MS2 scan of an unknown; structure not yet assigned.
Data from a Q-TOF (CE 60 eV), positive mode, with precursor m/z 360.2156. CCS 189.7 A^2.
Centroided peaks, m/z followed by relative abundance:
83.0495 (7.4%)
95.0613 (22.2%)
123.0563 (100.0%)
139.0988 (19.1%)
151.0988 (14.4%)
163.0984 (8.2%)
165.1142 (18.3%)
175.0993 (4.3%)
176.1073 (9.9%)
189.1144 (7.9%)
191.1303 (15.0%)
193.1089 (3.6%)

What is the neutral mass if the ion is [M+H]+? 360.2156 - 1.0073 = 359.2083 Da.
Tolerance 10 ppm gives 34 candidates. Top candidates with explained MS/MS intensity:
C14H26FN7O3 +0.6 ppm, 100%
C15H30N5O3P -0.8 ppm, 100%
C17H25N7O2 +3.8 ppm, 100%
Tie-break: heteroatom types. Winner C17H25N7O2 (+3.8 ppm, RDBE 9); runner-up C14H26FN7O3 needs more element kinds.
Fragment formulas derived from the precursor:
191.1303 C10H15N4+, loss of C7H11N3O2
165.1142 C8H13N4+, loss of C9H13N3O2
139.0988 C6H11N4+, loss of C11H15N3O2
123.0563 C6H7N2O+, loss of C11H19N5O
95.0613 C5H7N2+, loss of C12H19N5O2
Substructures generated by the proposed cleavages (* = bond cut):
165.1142 *CC(*)Nc1cc(N(C)C)ncn1
139.0988 *Nc1cc(N(C)C)ncn1
123.0563 *C(=O)c1nn(C)cc1C
95.0613 *c1nn(C)cc1C
Verdict: Cc1cn(C)nc1C(=O)NC1CCOCC1Nc1cc(N(C)C)ncn1 (formula C17H25N7O2).
